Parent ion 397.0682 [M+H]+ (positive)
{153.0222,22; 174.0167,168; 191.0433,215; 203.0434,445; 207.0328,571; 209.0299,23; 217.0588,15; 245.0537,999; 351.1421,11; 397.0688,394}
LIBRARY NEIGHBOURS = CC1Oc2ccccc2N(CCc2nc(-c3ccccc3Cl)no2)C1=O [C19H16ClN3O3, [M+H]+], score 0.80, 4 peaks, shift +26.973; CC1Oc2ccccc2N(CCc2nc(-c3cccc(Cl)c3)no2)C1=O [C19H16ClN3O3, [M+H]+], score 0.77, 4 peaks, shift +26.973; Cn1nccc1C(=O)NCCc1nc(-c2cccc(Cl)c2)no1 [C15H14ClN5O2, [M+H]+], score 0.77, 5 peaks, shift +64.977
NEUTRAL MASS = 396.0601
CANDIDATE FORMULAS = C14H13ClF4N4O3 (-0.8 ppm), C11H20Cl2F2N4O3S (+2.0 ppm), C17H12ClF3N4O2 (+2.1 ppm), C11H22ClFN2O6S2 (+4.4 ppm), C24H12O6 (-6.2 ppm); 230 CHNOPSFCl formulas within 10 ppm
FORMULA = C17H12ClF3N4O2
FRAGMENTS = 174.0167 C7H3F3NO+
SMILES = o1nc(-c2ccc(Cl)cc2)nc1CCNC(=O)c1cncc(C(F)(F)F)c1
NAME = N-{2-[3-(4-chlorophenyl)-1,2,4-oxadiazol-5-yl]ethyl}-5-(trifluoromethyl)pyridine-3-carboxamide
INSTRUMENT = Bruker timsTOF Pro 2
COLLISION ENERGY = 20 eV
CCS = 191.4
